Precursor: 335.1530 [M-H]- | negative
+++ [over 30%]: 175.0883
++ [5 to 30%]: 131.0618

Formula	C19H20N4O2
Precursor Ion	C19H19N4O2-
Fragments	175.0883 C10H11N2O-, 131.0618 C8H7N2-
Smiles	o1nc(-c2cccc(C)c2)nc1CNc1cc(C)ccc1NC(C)=O
Instrument	Bruker timsTOF Pro 2
Collision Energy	20 eV
Ccs	191.0
